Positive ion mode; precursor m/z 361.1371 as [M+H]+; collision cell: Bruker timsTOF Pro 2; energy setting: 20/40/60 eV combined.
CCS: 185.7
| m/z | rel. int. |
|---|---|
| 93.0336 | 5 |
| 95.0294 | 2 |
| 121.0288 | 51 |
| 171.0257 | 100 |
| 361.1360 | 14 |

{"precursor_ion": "C19H19F2N2O3+", "fragments": "171.0257 C8H5F2O2+, 121.0288 C7H5O2+, 93.0336 C6H5O+", "formula": "C19H18F2N2O3", "rdbe": "11", "groups": "amide, lactam, benzene ring", "name": "4-(difluoromethoxy)-N-methyl-N-(2-oxo-1-phenylpyrrolidin-3-yl)benzamide", "smiles": "C1(=O)C(N(C)C(=O)c2ccc(OC(F)F)cc2)CCN1c1ccccc1"}
